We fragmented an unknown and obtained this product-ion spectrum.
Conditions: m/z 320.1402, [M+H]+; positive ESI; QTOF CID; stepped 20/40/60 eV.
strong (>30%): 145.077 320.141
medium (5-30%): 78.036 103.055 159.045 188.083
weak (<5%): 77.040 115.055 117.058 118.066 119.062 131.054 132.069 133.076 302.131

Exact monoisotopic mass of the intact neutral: 319.1321. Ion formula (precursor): C19H18N3O2+. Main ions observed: 302.131 C19H16N3O+; 188.083 C10H10N3O+; 159.045 C10H7O2+; 145.077 C9H9N2+; 103.055 C8H7+. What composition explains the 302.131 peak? C19H16N3O+. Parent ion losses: H2O (water) to 302.131. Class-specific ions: 77.040 = phenyl. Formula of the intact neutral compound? C19H17N3O2. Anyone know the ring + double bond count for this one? 13. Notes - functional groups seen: amide; benzene ring; pyridine; furan; imidazole. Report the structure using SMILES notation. Cc1c(C(=O)NCCc2cn3ccccc3n2)oc2ccccc12. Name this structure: N-(2-{imidazo[1,2-a]pyridin-2-yl}ethyl)-3-methyl-1-benzofuran-2-carboxamide.
